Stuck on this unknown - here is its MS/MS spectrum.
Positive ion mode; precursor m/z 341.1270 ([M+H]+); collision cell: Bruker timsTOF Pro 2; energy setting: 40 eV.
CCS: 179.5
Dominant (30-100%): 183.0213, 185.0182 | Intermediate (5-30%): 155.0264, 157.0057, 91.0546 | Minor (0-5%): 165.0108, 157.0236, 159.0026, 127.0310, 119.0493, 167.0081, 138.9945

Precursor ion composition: C16H22ClN2O4+
Peak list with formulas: 183.0213 C9H8ClO2+; 165.0108 C9H6ClO+; 157.0057 C7H6ClO2+; 155.0264 C8H8ClO+; 91.0546 C7H7+
Top-ranked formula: C16H21ClN2O4
Ring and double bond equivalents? 7
Structure, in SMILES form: C1COc2c(Cl)cc(CN(CC(N)=O)CC3CCCO3)cc2O1
